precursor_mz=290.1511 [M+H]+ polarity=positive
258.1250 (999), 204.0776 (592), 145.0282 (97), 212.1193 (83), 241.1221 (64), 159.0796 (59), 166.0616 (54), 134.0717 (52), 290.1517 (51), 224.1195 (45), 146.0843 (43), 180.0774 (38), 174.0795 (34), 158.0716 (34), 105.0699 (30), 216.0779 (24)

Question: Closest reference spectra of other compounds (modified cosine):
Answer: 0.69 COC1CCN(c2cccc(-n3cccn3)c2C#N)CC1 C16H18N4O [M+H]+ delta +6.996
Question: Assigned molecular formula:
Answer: C15H19N3O3
Question: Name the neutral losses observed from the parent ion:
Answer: CH4O (methanol) to 258.1250
Question: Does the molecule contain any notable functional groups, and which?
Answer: methoxy, nitro, pyridine, pyrrolidine
Question: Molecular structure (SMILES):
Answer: COC1C2CC3CN(c4ncc(C)cc4[N+](=O)[O-])C1C3C2
Question: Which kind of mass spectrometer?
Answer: Orbitrap ID-X
Question: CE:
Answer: 30% (normalized)
